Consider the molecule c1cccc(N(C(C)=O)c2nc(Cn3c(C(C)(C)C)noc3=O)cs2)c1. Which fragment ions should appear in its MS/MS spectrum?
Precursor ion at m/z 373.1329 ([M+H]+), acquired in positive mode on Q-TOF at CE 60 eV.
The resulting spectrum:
over 30%: 189.0486 | 5 to 30%: 119.0609	130.0652	145.0765	149.0177	150.0252	156.0687	162.0378
